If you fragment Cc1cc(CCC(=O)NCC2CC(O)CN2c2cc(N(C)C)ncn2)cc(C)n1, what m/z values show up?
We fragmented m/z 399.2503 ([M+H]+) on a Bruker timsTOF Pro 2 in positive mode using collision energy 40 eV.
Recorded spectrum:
399.2511 51
381.2397 14
238.1664 19
221.1402 100
220.1560 7
203.1295 44
191.1295 2
181.1090 17
180.1023 3
177.1148 3
162.0922 16
151.0989 4
139.0984 12
134.0972 15
82.0653 6
Collision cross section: 196.5
